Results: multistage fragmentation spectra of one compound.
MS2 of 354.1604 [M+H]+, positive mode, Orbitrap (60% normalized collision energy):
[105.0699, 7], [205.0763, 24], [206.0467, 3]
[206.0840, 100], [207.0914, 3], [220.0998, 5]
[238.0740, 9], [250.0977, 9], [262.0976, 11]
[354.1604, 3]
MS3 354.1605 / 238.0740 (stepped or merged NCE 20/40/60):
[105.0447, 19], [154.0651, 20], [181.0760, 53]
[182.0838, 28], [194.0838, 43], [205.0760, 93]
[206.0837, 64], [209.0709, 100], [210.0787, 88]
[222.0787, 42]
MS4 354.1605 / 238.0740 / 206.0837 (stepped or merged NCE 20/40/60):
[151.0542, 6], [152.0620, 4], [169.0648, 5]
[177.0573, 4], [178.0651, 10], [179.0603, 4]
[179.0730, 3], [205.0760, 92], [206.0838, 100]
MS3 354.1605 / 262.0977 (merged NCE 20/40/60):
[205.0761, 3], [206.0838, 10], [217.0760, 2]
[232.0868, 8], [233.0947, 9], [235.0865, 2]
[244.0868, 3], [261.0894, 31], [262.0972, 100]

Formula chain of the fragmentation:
C23H20N3O+, minus C7H8 gives C16H12N3O+
1. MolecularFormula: C23H19N3O
2. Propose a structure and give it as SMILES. O=C(NCCc1ccccc1)c1cc(-c2cccnc2)nc2ccccc12
